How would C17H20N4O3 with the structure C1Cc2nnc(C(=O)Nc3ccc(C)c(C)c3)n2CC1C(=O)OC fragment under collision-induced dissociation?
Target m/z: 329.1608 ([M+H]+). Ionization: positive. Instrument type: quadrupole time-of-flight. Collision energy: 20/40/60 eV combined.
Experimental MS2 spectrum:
[329.161,100] [122.072,32] [182.093,25] [150.067,18] [78.033,6] [95.061,6] [96.045,3] [80.049,3]
